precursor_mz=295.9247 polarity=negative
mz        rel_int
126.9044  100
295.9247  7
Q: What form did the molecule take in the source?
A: [M-H]-
Q: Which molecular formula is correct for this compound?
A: C7H8INO2S
Q: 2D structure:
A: CC(C)(C(=O)O)c1csc(I)n1
Q: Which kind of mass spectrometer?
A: Orbitrap ID-X
Q: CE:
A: NCE 15
